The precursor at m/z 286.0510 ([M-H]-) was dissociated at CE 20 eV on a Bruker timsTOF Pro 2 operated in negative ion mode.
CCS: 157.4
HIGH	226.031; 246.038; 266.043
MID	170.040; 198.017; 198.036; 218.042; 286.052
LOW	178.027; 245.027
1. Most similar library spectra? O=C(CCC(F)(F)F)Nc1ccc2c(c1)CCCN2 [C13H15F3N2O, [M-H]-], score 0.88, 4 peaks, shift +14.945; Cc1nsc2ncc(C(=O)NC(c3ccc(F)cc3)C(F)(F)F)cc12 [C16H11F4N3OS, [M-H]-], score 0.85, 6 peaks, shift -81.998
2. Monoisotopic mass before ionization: 287.0569
3. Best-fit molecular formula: C13H9F4NO2
4. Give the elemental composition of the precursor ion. C13H8F4NO2-
5. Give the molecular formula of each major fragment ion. 266.043 C13H7F3NO2-, 246.038 C13H6F2NO2-, 226.031 C13H5FNO2-, 218.042 C12H6F2NO-, 198.036 C12H5FNO-, 198.017 C9H3F3NO-, 170.040 C11H5FN-
6. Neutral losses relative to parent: FH (hydrogen fluoride) to 266.043
7. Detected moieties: amide, benzene ring, furan, trifluoromethyl, aryl fluoride
8. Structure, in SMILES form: O=C(NC(c1ccc(F)cc1)C(F)(F)F)c1ccco1
